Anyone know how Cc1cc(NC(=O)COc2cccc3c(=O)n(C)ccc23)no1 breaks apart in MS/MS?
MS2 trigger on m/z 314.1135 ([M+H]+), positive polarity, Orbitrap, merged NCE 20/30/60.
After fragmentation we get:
91.0541 12
98.0473 12
99.0552 41
111.0552 11
139.0502 8
145.0283 27
146.0599 9
147.0677 16
159.0677 14
174.0551 31
175.0629 26
176.0707 27
188.0707 15
216.0658 23
296.1031 7
314.1137 100
